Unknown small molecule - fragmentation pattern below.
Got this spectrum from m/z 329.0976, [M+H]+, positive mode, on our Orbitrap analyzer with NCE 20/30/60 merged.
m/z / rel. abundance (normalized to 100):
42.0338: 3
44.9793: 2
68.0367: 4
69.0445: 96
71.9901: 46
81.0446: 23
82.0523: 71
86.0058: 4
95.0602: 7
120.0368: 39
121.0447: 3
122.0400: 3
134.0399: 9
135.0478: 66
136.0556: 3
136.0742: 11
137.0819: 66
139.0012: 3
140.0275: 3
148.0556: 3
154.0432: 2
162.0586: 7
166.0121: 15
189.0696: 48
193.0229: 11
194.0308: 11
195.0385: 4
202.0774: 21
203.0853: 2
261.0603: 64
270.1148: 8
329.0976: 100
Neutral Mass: 328.0906
Formula: C15H13FN6S
Groups: aniline nitrogen; benzene ring; imidazole; aryl fluoride
Smiles: Fc1ccc(-c2cn3nc(NCCn4ccnc4)sc3n2)cc1
